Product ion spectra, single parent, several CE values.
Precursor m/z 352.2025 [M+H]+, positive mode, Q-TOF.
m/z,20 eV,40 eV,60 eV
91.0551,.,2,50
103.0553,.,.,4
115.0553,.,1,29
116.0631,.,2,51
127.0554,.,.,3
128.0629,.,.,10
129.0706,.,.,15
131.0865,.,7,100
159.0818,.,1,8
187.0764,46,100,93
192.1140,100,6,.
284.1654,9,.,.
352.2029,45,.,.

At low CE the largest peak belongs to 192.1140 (C10H14N3O+); by high CE, 131.0865 (C10H11+) is largest.
{"formula": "C21H25N3O2", "smiles": "Cc1ccc(C)c2c(C)c(C(=O)N3CCC(Cn4cccn4)CC3)oc12"}
